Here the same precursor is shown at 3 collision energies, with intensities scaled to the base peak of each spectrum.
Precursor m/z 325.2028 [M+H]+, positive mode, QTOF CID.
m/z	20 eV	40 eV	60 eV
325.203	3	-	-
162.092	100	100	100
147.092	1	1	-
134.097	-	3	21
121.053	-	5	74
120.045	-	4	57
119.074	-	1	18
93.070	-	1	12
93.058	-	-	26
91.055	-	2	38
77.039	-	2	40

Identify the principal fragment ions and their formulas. 162.092 C10H12NO+, 134.097 C9H12N+, 120.045 C7H6NO+, 119.074 C8H9N+, 93.058 C6H7N+, 91.055 C7H7+, 77.039 C6H5+. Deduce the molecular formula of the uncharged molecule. C19H24N4O. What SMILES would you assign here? Cc1ccnc(C(NC(=O)c2cc(C)n(C3CC3)c2C)C2CC2)n1.
